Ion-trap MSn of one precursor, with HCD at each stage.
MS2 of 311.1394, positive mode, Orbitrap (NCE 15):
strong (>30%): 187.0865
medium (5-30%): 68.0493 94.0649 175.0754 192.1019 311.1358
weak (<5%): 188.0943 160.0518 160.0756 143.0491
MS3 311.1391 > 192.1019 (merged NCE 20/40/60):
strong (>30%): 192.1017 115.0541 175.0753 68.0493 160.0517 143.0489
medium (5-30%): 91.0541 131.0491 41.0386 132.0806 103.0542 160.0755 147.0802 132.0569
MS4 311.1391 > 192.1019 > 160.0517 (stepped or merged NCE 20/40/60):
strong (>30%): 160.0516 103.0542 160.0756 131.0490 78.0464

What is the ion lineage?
C18H19N2O3+ -(C7H5NO)-> C11H14NO2+ -(CH6N)-> C10H8O2+
Adduct: [M+H]+
What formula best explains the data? C18H18N2O3
Assigned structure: C(=O)(NCC#CCOc1ccccc1OC)Nc1ccccc1
